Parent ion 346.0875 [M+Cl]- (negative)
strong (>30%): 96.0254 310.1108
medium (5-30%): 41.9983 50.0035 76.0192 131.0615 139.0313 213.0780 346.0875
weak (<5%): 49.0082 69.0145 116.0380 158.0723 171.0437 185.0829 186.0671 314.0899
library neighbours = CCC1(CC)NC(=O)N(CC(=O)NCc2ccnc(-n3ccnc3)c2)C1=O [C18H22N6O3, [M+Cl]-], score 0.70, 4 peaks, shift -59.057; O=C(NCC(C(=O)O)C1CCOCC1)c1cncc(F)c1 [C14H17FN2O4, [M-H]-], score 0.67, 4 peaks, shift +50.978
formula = C16H14FN5O
fragments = 310.1108 C16H13FN5O-; 213.0780 C11H9N4O-; 96.0254 C5H3FN-; 76.0192 C5H2N-; 41.9983 CNO-
diagnostic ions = 41.9983 = cyanate
smiles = Cn1cc(-c2ncccc2CNC(=O)c2cncc(F)c2)cn1
instrument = Orbitrap ID-X, MSn scans merged into one pseudo-MS2
collision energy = NCE 15/20/40/60 merged
